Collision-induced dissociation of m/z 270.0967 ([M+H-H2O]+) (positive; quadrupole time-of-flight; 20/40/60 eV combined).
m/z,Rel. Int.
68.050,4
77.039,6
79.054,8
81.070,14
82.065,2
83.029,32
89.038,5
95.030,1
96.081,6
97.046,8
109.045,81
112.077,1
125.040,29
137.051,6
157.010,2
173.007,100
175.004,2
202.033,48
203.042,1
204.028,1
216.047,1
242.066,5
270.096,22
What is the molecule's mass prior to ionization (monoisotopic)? 287.0991. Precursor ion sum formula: C13H17FNO2S+. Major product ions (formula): 202.033 C8H9FNO2S+; 173.007 C7H6FO2S+; 137.051 C4H11NO2S+; 109.045 C7H6F+; 97.046 C6H6F+; 96.081 C6H10N+; 81.070 C6H9+; 79.054 C6H7+. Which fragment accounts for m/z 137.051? C4H11NO2S+. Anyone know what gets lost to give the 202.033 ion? C5H8. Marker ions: 109.045 = fluorobenzyl; 77.039 = phenyl. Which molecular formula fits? C13H18FNO3S. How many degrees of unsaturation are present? 5. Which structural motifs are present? sulfonamide; benzene ring; aryl fluoride. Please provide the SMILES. C(CNS(=O)(=O)c1ccc(C)cc1F)C1CCCO1. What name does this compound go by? 2-fluoro-4-methyl-N-[2-(oxolan-2-yl)ethyl]benzene-1-sulfonamide.
